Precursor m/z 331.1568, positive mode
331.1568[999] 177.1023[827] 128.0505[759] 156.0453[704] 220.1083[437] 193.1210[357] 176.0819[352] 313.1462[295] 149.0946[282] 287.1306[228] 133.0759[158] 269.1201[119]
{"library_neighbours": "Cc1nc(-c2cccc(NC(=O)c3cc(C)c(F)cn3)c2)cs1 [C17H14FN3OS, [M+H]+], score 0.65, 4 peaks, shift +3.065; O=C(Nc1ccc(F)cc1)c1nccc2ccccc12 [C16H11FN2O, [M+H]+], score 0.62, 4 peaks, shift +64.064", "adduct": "[M+H]+", "candidate_formulas": "C17H19FN4O2 (+1.0 ppm), C10H19FN10S (-1.1 ppm), C11H25Cl2FN6 (-2.0 ppm); 23 CHNOPSFCl formulas within 5 ppm", "formula": "C17H19FN4O2", "fragments": "220.1083 C11H14N3O2+; 193.1210 C10H15N3O+; 177.1023 C10H13N2O+", "groups": "amide; pyridine; morpholine; aryl fluoride", "smiles": "c1nc(C(=O)NCc2ccnc(N3CCOCC3)c2)c(C)cc1F", "instrument": "Orbitrap ID-X", "collision_energy": "NCE 45%"}
